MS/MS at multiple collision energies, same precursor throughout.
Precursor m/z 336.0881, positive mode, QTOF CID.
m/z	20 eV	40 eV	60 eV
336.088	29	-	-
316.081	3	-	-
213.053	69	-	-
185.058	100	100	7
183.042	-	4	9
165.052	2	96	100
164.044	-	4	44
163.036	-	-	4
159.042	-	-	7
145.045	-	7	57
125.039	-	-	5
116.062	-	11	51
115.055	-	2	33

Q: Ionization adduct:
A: [M+H]+
Q: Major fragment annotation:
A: 213.053 C11H8F3O+, 185.058 C10H8F3+, 145.045 C10H6F+, 116.062 C9H8+, 115.055 C9H7+
Q: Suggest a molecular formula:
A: C14H16F3NO3S
Q: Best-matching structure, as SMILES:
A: c1(C2(C(=O)NCCS(C)(=O)=O)CC2)cccc(C(F)(F)F)c1
